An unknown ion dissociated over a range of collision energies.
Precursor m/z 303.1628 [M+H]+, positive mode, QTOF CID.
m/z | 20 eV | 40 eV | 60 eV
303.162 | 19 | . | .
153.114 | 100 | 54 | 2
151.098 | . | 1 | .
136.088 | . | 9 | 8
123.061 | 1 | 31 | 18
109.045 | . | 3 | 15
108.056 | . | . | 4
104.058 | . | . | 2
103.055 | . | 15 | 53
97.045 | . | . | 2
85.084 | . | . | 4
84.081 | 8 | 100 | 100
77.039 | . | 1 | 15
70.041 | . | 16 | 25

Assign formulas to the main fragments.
123.061 C8H8F+, 109.045 C7H6F+, 84.081 C5H10N+, 70.041 C2H4N3+
Give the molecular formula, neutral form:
C16H19FN4O
SMILES:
O=C(CCc1cccc(F)c1)N1CCCCC1c1nc[nH]n1
